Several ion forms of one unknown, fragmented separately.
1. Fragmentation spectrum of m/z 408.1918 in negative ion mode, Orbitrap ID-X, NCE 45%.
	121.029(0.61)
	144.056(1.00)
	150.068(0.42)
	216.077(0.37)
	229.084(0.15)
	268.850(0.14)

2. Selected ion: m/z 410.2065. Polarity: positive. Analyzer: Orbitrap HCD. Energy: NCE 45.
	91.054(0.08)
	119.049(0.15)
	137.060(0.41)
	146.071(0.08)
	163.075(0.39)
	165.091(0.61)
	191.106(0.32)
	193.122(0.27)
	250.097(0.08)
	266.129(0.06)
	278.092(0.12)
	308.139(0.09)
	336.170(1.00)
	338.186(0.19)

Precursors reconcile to 409.1991 from 408.1918 as [M-H]-; 409.1992 from 410.2065 as [M+H]+.
Question: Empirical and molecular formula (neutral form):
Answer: C23H27N3O4
Question: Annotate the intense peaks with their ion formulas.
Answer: from the [M+H]+ precursor, 336.170 C20H22N3O2+; 191.106 C12H15O2+; 165.091 C10H13O2+; 163.075 C10H11O2+; 137.060 C8H9O2+
Question: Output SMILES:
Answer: C(C)Oc1cc(CCNc2nc(C(=O)OCC)nc3ccccc23)ccc1OCC
